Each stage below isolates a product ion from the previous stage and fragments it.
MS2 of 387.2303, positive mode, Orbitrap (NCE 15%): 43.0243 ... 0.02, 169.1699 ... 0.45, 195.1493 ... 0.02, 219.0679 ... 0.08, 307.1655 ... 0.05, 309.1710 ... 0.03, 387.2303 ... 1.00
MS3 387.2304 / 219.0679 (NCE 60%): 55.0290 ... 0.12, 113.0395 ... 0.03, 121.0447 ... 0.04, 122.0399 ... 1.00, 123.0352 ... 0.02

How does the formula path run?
C20H28FN6O+, minus C10H20N2 gives C10H8FN4O+
{"adduct": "[M+H]+", "formula": "C20H27FN6O", "smiles": "CN1CCC(C2CCN(C(=O)NCc3nc(-c4ccc(F)cc4)n[nH]3)C2)CC1"}
